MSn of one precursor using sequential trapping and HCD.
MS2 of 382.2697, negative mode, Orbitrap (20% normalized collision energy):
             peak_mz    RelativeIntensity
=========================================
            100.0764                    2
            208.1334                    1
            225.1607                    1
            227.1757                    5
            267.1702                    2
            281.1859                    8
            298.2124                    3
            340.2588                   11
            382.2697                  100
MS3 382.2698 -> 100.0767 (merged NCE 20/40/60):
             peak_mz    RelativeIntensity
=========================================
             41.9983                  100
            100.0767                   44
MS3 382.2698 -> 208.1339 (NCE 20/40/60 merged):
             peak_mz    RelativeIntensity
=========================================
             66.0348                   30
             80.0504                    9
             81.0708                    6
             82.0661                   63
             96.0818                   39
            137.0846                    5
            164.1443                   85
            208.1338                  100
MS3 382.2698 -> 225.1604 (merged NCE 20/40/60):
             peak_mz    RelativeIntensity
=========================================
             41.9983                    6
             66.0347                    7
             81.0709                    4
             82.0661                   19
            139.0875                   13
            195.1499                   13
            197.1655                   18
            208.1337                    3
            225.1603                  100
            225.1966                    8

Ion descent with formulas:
C20H36N3O4- -(C15H26N2O3)-> C5H10NO-
C20H36N3O4- -(C8H18N2O2)-> C12H18NO2-
C20H36N3O4- -(C8H15NO2)-> C12H21N2O2-
1. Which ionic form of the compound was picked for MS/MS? [M-H]-
2. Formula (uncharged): C20H37N3O4
3. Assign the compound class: Organic acids and derivatives > Carboxylic acids and derivatives > Amino acids, peptides, and analogues
4. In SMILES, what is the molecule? CC(C)CC(NC(C)=O)C(=O)NC(CC(C)C)C(=O)NC(C=O)CCCC
5. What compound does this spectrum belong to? Calpain inhibitor I
